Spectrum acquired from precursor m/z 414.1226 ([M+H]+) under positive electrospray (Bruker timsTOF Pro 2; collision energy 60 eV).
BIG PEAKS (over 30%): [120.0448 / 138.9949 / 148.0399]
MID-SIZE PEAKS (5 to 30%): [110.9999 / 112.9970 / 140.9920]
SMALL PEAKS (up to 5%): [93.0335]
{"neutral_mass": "413.1142", "formula": "C21H20ClN3O4", "rdbe": "13", "smiles": "O=C1Nc2ccccc2OC1CC(=O)N1CCN(C(=O)c2cccc(Cl)c2)CC1", "name": "2-{2-[4-(3-chlorobenzoyl)piperazin-1-yl]-2-oxoethyl}-3,4-dihydro-2H-1,4-benzoxazin-3-one"}
